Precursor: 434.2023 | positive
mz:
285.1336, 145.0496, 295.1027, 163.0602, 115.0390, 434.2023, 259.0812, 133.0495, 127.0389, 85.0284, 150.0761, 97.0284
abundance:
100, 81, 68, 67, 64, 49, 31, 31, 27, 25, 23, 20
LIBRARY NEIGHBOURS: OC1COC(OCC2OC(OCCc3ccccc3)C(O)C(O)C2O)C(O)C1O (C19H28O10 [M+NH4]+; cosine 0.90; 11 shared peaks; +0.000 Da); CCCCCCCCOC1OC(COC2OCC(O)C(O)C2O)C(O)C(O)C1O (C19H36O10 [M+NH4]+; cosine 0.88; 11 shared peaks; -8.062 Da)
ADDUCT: [M+NH4]+
FORMULA: C19H28O10
FRAGMENTS: 295.1027 C11H19O9+; 285.1336 C14H21O6+; 145.0496 C6H9O4+
CLASS: Organooxygen compounds / Carbohydrates and carbohydrate conjugates
NAME: Phenethyl 2-O-(beta-D-xylopyranosyl)-beta-D-glucopyranoside
SMILES: OCC1OC(OCCc2ccccc2)C(OC2OCC(O)C(O)C2O)C(O)C1O
INSTRUMENT: Orbitrap ID-X
COLLISION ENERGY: 15% (normalized)
